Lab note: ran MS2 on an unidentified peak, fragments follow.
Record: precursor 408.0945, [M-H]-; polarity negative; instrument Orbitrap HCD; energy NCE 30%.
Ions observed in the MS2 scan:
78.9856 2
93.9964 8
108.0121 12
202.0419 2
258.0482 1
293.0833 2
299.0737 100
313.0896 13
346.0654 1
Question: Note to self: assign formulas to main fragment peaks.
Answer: 313.0896 C16H11F2N4O-; 108.0121 C2H6NO2S-; 93.9964 CH4NO2S-
Question: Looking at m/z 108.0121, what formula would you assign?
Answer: C2H6NO2S-
Question: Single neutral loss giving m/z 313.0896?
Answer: CH5NO2S
Question: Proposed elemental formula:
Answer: C17H17F2N5O3S
Question: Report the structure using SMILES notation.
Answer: CN1C(N)=NC(C)(c2cc(NC(=O)c3ccc(F)cn3)ccc2F)CS1(=O)=O
Question: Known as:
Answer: Verubecestat
